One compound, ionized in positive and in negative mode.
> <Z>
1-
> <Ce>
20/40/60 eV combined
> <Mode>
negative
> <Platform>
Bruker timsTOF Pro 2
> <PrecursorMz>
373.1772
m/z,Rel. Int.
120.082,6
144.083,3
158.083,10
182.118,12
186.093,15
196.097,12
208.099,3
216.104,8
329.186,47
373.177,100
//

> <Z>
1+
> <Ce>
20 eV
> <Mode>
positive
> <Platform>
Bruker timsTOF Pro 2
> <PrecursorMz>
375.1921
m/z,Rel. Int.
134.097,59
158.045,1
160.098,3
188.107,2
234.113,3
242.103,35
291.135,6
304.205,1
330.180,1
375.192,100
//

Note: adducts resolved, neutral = 374.1845 from 373.1772 as [M-H]-; 374.1848 from 375.1921 as [M+H]+.
formula	C20H26N2O5
fragments	from the [M-H]- precursor, 329.186 C19H25N2O3-, 196.097 C10H14NO3-, 186.093 C12H12NO-, 182.118 C10H16NO2-, 158.083 C7H12NO3-
smiles	Cc1cccc(N2CC(C(=O)N(CC(=O)O)C3CCOCC3)CC2=O)c1C
